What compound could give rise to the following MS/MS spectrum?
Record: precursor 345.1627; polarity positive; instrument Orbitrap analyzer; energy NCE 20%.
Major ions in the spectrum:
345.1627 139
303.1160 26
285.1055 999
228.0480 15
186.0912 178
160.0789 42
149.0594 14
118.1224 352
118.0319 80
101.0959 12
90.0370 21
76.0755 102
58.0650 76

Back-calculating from [M+H]+, 345.1627 - 1.0073 yields a neutral mass of 344.1554 Da.
With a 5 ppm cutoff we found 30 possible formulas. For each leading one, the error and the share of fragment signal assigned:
C9H22F2N8O2S -0.1 ppm, 99%
C19H24N2O2S -1.2 ppm, 100%
C10H26FN6O2PS -1.6 ppm, 99%
Assigned: C19H24N2O2S; ppm error -1.2; rings + double bonds 9.
Formulas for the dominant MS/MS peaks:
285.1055 C16H17N2OS+, loss of C3H8O
186.0912 C12H12NO+, loss of C7H13NOS
160.0789 C7H14NOS+, loss of C12H11NO
118.1224 C6H16NO+, loss of C13H9NOS
118.0319 C4H8NOS+, loss of C15H17NO
76.0755 C3H10NO+, loss of C16H15NOS
58.0650 C3H8N+, loss of C16H17NO2S
Observed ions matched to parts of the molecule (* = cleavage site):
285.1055 *CCCNC(=S)Nc1ccc(Oc2ccccc2)cc1
186.0912 *Nc1ccc(Oc2ccccc2)cc1
160.0789 *C(=S)NCCCOC(C)C
118.1224 *NCCCOC(C)C
Formula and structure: C19H24N2O2S; CC(C)OCCCNC(=S)Nc1ccc(Oc2ccccc2)cc1
